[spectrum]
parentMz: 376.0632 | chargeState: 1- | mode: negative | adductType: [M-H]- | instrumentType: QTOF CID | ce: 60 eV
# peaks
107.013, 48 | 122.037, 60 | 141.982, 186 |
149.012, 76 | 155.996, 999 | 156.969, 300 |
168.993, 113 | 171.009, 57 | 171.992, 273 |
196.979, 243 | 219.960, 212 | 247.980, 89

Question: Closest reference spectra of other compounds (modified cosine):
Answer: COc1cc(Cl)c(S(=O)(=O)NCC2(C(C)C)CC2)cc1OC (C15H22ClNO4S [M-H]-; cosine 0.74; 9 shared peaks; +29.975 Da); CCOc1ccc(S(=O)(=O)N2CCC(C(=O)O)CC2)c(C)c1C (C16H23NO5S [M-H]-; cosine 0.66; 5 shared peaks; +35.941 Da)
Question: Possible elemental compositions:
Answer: C15H20ClNO6S (+1.3 ppm), C13H13F6NO5 (+1.8 ppm), C12H19Cl2F2N3O4 (-4.2 ppm), C10H18ClF2N5O4S (-8.3 ppm); 147 CHNOPSFCl formulas within 10 ppm
Question: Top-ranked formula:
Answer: C15H20ClNO6S
Question: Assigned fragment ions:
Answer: 247.980 C8H7ClNO4S-
Question: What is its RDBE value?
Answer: 6
Question: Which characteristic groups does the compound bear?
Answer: carboxylic acid; methoxy; sulfonamide; benzene ring; piperidine; aryl chloride
Question: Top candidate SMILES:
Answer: COc1cc(Cl)c(S(=O)(=O)N2CCCCC2CC(=O)O)cc1OC
